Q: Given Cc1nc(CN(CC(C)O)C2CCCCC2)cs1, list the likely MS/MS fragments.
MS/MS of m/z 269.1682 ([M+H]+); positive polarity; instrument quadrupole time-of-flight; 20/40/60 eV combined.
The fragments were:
[269.1685, 950] [C14H25N2OS+]
[187.0902, 498] [C8H15N2OS+]
[169.0798, 81] [C8H13N2S+]
[156.1387, 23] [C9H18NO+]
[140.1439, 36] [C9H18N+]
[112.0219, 1000] [C5H6NS+]
[83.0860, 20] [C6H11+]
[70.9955, 263]
Collision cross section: 162.9
